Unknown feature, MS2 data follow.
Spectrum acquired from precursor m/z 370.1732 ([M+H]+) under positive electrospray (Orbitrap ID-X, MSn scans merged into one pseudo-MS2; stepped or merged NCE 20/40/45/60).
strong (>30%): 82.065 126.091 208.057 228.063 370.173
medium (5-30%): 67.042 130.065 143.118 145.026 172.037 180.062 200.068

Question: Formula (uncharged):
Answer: C18H22F3N3O2
Question: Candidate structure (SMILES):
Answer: C1(NC(=O)CCC2CCNC2)CC(=O)N(c2cccc(C(F)(F)F)c2)C1
